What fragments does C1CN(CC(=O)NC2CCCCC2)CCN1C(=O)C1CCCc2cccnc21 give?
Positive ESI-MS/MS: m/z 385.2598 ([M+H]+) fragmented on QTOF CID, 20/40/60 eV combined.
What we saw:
intense (30-100%)	132.082, 385.262
moderate (5-30%)	99.093, 117.058, 160.077, 203.119, 226.192, 258.161
faint (0-5%)	130.066, 229.135
